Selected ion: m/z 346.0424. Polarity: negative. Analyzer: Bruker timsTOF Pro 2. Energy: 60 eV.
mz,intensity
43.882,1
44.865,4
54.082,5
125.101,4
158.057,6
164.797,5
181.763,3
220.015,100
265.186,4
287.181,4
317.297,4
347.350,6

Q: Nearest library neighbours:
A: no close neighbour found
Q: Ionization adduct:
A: [M-H]-
Q: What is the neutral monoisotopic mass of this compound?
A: 347.0495
Q: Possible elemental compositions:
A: C8H16Cl2FN7OS (-0.4 ppm), C16H14ClN3O2S (+0.4 ppm), C12H15FN3O4PS (-2.3 ppm), C17H9N5O2S (+5.7 ppm), C13H14FNO7S (+6.3 ppm); 106 CHNOPSFCl formulas within 10 ppm
Q: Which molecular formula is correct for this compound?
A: C16H14ClN3O2S
Q: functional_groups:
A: sulfone, benzene ring, pyrimidine, aryl chloride
Q: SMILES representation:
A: CS(=O)(=O)c1ccc2ncnc(NCc3ccccc3Cl)c2c1
